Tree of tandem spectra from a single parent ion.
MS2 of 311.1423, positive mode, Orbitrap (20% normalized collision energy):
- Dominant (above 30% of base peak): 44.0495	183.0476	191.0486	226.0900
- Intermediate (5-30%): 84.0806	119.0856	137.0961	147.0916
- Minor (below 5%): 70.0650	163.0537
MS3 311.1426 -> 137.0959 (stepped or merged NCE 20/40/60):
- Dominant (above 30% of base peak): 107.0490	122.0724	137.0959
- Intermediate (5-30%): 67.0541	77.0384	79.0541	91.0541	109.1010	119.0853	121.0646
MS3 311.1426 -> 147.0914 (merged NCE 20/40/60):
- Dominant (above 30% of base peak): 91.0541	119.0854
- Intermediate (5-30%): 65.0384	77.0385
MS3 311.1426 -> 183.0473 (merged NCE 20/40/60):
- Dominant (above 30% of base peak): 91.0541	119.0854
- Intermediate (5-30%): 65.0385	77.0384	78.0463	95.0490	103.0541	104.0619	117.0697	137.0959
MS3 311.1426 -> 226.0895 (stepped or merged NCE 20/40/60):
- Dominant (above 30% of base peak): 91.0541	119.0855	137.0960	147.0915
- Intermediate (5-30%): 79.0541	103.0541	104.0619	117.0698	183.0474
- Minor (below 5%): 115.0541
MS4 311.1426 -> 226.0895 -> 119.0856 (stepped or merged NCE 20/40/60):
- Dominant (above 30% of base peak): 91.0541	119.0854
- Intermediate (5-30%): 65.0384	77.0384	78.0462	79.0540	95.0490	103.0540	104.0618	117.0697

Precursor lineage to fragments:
C15H23N2O3S+ -(C6H12N2O)-> C9H11O2S+
C15H23N2O3S+ -(C4H7NO)-> C11H16NO2S+ -(C2H5NO2S)-> C9H11+
Which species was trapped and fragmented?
[M+H]+
Best-fit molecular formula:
C15H22N2O3S
Putative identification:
N-cyclopropyl-2-[(mesitylsulfonyl)(methyl)amino]acetamide
Q: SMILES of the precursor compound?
O=C(CN(C)S(=O)(=O)c1c(C)cc(C)cc1C)NC1CC1
